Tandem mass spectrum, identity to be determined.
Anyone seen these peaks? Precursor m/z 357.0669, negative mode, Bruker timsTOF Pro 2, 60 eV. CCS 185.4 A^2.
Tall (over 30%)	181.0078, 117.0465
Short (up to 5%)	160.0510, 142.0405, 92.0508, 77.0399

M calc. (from [M-H]-): 357.0669 + 1.0073 = 358.0742 Da
Elemental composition C16H14N4O4S (+1.7 ppm, RDBE 12), picked from 131 formulas within 10 ppm.
Top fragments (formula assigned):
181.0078 C7H5N2O2S-, loss of C9H8N2O2
160.0510 C8H6N3O-, loss of C8H7NO3S
142.0405 C8H4N3-, loss of C8H9NO4S
117.0465 C7H5N2-, loss of C9H8N2O4S
The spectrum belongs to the C16H14N4O4S compound c1cccc2c1N=CN(CC(=O)Nc1ccc(C(N)=O)cc1)S2(=O)=O.
